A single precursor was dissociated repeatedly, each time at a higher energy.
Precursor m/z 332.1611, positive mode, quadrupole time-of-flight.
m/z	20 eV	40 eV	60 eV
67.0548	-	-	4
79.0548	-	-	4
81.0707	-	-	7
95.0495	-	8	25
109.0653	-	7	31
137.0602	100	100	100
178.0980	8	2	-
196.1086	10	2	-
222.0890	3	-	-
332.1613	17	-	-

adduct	[M+H]+
fragments	196.1086 C9H14N3O2+; 137.0602 C8H9O2+; 109.0653 C7H9O+; 95.0495 C6H7O+
formula	C17H21N3O4
smiles	Cc1oc(C)c(C(=O)N2CCCCC2c2[nH]ncc2C(=O)O)c1C
